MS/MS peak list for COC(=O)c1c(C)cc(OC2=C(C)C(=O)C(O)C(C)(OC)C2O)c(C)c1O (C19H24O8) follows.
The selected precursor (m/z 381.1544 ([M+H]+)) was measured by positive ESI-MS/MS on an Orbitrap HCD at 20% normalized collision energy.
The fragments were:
#mz;norm. int.
107.049;6
135.044;4
139.076;3
153.055;100
165.055;57
167.071;5
197.081;5
205.086;8
245.118;6
271.097;3
273.113;22
289.108;2
299.092;3
305.139;7
317.102;13
349.128;13
